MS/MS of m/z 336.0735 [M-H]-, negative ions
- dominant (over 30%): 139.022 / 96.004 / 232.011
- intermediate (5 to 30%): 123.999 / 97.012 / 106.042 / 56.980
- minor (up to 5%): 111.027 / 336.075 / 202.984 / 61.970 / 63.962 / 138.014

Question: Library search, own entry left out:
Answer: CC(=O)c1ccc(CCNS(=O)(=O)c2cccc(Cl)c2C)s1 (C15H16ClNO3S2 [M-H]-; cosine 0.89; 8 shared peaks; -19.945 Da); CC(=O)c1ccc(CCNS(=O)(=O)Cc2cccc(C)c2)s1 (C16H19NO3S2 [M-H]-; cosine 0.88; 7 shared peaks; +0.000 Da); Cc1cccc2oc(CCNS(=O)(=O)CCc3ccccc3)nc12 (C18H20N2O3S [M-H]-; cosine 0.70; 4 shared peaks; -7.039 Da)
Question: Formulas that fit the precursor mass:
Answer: C16H19NO3S2 (+0.4 ppm), C8H12F5N5O4 (-0.5 ppm), C8H21ClN3O7P (+0.6 ppm), C13H15ClF3N3O2 (+0.9 ppm), C13H17F2NO5S (+3.6 ppm); 43 CHNOPSFCl formulas within 5 ppm
Question: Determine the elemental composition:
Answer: C16H19NO3S2
Question: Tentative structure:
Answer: CC(=O)c1ccc(CCNS(=O)(=O)CCc2ccccc2)s1
Question: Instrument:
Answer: Orbitrap ID-X, MSn scans merged into one pseudo-MS2
Question: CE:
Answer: stepped or merged NCE 15/20/40/60
